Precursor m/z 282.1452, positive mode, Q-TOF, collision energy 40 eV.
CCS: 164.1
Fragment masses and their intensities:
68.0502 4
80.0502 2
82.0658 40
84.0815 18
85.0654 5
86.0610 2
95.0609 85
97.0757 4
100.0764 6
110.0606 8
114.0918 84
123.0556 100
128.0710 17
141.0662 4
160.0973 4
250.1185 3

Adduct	[M+H]+
Fragments	128.0710 C6H10NO2+; 123.0556 C6H7N2O+; 114.0918 C6H12NO+; 110.0606 C6H8NO+; 100.0764 C5H10NO+; 95.0609 C5H7N2+; 84.0815 C5H10N+; 82.0658 C5H8N+
Formula	C13H19N3O4
Rdbe	6
Smiles	COCC1(C(=O)O)CCCN1C(=O)Cc1ccnn1C
